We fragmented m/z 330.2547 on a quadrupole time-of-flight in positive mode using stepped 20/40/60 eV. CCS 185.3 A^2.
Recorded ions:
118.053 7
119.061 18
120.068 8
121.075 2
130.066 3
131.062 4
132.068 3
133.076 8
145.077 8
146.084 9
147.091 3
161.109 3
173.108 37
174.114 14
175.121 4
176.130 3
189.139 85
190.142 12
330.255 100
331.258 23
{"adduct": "[M+H]+", "neutral_mass": "329.2467", "candidate_formulas": "C17H32FN3O2 (-1.3 ppm), C20H31N3O (+2.2 ppm), C19H36ClNO (-3.4 ppm), C15H31F4N3 (+6.1 ppm); 8 CHNOPSFCl formulas within 10 ppm", "formula": "C20H31N3O", "fragments": "189.139 C12H17N2+; 173.108 C11H13N2+; 119.061 C7H7N2+", "smiles": "O=C(CNc1ccccc1N1CCCCC1)NC1CCCCCC1"}
